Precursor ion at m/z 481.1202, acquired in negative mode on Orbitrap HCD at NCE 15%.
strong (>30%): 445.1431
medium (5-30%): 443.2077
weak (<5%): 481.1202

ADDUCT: [M+Cl]-
NEUTRAL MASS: 446.1521
CANDIDATE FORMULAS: C11H26ClF3N6O7 (+1.0 ppm), C20H20F2N6O4 (-1.4 ppm), C12H25Cl2F5N8 (+1.9 ppm), C22H24ClFN4O3 (-2.9 ppm), C12H27FN8O5S2 (-4.9 ppm); 130 CHNOPSFCl formulas within 5 ppm
FORMULA: C22H24ClFN4O3
FRAGMENTS: 445.1431 C22H23ClFN4O3-
GROUPS: methoxy; tertiary amine; aniline nitrogen; benzene ring; morpholine; pyrimidine; aryl fluoride
NAME: Gefitinib
SMILES: COc1cc2ncnc(Nc3ccc(F)c(Cl)c3)c2cc1OCCCN1CCOCC1
